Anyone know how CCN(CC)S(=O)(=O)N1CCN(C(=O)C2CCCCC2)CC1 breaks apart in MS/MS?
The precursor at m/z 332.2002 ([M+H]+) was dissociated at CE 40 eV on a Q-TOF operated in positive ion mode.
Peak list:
strong (>30%): 83.086 [C6H11+] 149.039
medium (5-30%): 74.097 [C4H12N+] 85.076 [C4H9N2+]
weak (<5%): 151.034 222.128 [C8H20N3O2S+]
CCS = 177.1
